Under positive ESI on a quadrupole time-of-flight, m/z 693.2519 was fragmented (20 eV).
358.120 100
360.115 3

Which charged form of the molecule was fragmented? [2M+Na]+
What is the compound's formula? C16H21N3O3S
